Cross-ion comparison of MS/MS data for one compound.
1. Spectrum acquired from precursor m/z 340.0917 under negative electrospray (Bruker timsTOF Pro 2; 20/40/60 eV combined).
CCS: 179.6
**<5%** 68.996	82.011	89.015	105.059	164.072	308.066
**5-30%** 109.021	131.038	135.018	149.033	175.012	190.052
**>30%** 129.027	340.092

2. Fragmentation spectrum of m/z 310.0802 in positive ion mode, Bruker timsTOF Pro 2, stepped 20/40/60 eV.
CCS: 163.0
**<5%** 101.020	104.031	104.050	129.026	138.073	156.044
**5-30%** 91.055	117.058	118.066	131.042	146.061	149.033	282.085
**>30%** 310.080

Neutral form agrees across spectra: 341.0990 from 340.0917 as [M-H]-, 341.0991 from 310.0802 as [M+H-CH3OH]+.
Q: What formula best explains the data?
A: C15H14F3N3O3
Q: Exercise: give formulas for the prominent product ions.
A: from the [M-H]- precursor, 190.052 C10H8NO3-; 175.012 C6H2F3N2O-; 149.033 C5H4F3N2-; 135.018 C4H2F3N2-; 129.027 C5H3F2N2-
Q: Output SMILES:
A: COC(=O)c1ccc(C)c(NC(=O)Cn2ccc(C(F)(F)F)n2)c1
Q: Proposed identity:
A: methyl 4-methyl-3-{2-[3-(trifluoromethyl)-1H-pyrazol-1-yl]acetamido}benzoate
